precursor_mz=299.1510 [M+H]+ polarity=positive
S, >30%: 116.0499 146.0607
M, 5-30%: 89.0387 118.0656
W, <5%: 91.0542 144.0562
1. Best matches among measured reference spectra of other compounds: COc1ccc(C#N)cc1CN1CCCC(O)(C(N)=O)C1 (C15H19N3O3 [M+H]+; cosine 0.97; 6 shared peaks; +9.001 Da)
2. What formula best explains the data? C16H18N4O2
3. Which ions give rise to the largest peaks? 146.0607 C9H8NO+, 118.0656 C8H8N+, 116.0499 C8H6N+, 89.0387 C7H5+
4. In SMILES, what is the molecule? COc1cc(C#N)ccc1CNC1(c2noc(C)n2)CCC1
5. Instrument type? Bruker timsTOF Pro 2
6. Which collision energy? 40 eV
7. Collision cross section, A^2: 174.6
